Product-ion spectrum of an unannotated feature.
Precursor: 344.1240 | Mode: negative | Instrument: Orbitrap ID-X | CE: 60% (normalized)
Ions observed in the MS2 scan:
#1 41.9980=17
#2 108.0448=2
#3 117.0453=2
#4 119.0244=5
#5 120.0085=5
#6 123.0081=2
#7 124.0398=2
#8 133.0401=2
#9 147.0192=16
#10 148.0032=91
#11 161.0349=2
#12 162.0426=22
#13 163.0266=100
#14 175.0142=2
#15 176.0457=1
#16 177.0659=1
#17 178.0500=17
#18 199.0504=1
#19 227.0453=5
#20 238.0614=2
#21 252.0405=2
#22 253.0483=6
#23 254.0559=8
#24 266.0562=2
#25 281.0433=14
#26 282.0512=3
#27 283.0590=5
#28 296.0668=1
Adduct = [M-H]-
Formula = C17H19N3O5
Smiles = COc1cc(OC)c(OC)cc1C=NNC(=O)c1ccc(=O)n(C)c1
